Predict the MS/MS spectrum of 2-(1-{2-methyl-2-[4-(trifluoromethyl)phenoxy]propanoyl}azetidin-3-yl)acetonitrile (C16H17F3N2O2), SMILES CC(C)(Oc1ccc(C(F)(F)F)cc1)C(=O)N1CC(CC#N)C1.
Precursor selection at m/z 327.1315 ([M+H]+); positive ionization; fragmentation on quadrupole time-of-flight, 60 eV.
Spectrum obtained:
70.066 = 0.17 C4H8N+
80.050 = 0.04
81.058 = 0.02 C5H7N+
82.066 = 0.26 C5H8N+
96.081 = 0.07 C6H10N+
97.089 = 0.05 C6H11N+
98.061 = 0.02 C5H8NO+
137.108 = 1.00
145.027 = 0.05 C7H4F3+
165.104 = 0.02
